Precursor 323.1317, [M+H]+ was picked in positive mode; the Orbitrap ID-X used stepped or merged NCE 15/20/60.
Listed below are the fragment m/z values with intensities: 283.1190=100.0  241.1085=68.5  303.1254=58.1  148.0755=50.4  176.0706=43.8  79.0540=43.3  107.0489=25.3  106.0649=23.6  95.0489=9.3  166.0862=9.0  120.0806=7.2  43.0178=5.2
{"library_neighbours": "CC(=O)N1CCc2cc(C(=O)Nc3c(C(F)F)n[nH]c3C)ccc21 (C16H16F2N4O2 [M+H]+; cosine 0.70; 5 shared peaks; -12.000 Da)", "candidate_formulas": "C16H20FN2O2P (-0.7 ppm), C15H16F2N4O2 (+0.9 ppm), C20H19ClN2 (+2.3 ppm), C18H18N4S (-2.5 ppm), C11H23N4O3PS (+4.9 ppm); 25 CHNOPSFCl formulas within 5 ppm", "formula": "C15H16F2N4O2", "fragments": "303.1254 C15H16FN4O2+, 283.1190 C15H15N4O2+, 241.1085 C13H13N4O+, 176.0706 C10H10NO2+, 148.0755 C9H10NO+, 120.0806 C8H10N+, 106.0649 C7H8N+, 43.0178 C2H3O+", "smiles": "c1(NC(=O)c2ccc(C)c(NC(C)=O)c2)cnn(C)c1C(F)F", "name": "N-[5-(difluoromethyl)-1-methyl-1H-pyrazol-4-yl]-3-acetamido-4-methylbenzamide"}
